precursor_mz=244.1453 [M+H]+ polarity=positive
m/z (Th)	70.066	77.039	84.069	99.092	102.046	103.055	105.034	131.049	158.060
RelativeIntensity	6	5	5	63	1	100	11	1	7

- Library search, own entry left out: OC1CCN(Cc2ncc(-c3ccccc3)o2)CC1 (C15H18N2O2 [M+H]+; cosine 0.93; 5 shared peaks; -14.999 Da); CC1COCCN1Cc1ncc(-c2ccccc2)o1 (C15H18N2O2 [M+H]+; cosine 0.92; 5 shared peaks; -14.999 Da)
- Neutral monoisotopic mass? 243.1372
- Molecular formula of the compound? C14H17N3O
- Write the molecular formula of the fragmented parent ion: C14H18N3O+
- Write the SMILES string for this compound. c1ccc(-c2cnc(CN3CCNCC3)o2)cc1
- Which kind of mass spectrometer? Bruker timsTOF Pro 2
- Collision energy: 40 eV
- Collision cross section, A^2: 160.9
